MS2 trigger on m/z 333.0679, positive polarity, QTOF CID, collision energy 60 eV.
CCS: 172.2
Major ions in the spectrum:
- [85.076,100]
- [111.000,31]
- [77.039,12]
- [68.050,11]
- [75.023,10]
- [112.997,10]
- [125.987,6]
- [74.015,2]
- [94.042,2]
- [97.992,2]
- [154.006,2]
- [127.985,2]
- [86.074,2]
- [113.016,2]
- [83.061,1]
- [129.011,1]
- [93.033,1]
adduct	[M+H]+
formula	C13H17ClN2O4S
smiles	COc1ccc(Cl)cc1S(=O)(=O)N1CCN(C(C)=O)CC1
